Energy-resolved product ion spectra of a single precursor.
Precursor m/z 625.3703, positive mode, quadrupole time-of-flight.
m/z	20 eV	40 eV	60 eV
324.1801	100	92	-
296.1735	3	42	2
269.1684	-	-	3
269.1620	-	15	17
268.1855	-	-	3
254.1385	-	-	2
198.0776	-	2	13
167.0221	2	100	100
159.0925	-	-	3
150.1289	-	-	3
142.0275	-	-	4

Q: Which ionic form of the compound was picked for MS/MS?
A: [2M+Na]+
Q: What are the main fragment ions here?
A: 324.1801 C16H23N5NaO+; 198.0776 C10H8N5+
Q: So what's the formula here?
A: C16H23N5O
Q: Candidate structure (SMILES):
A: c1ccc(-n2cnnn2)c(C(=O)N(CC)CC(CC)CC)c1
